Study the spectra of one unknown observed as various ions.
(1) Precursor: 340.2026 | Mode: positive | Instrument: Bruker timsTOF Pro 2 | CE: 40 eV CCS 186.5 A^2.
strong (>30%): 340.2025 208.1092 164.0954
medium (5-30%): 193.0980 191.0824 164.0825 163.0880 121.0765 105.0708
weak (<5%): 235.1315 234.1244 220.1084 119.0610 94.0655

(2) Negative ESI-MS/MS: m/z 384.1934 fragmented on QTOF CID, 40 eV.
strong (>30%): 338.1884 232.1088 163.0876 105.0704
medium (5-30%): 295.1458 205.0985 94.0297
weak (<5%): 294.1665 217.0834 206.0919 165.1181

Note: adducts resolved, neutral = 339.1953 from 340.2026 as [M+H]+, 339.1952 from 384.1934 as [M+HCOO]-.
Formula: C20H25N3O2
Fragments: from the [M+H]+ precursor, 208.1092 C10H14N3O2+, 191.0824 C10H11N2O2+, 164.0954 C9H12N2O+, 164.0825 C8H10N3O+, 105.0708 C8H9+
Smiles: Cc1ccccc1CC(C)NC(=O)c1cncc(N2CCOCC2)c1
